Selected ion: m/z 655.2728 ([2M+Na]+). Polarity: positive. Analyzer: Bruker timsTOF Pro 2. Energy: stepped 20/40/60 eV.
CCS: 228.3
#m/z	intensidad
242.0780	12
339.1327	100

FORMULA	C17H20N2O4
PRECURSOR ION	C34H40N4NaO8+
FRAGMENTS	339.1327 C17H20N2NaO4+, 242.0780 C12H13NNaO3+
RDBE	9
GROUPS	carboxylic acid; amide; lactam; benzene ring; pyrrolidine
NAME	(2R)-1-{2-[4-(2-oxopyrrolidin-1-yl)phenyl]acetyl}pyrrolidine-2-carboxylic acid
SMILES	O=C(O)C1CCCN1C(=O)Cc1ccc(N2CCCC2=O)cc1
